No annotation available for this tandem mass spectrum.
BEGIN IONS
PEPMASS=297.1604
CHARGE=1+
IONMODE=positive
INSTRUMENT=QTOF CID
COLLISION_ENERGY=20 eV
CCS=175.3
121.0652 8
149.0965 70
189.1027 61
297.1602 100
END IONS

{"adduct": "[M+H]+", "formula": "C18H20N2O2", "smiles": "c1(C(CC)Nc2ccc3c(c2)C(=O)NC3)ccc(OC)cc1"}
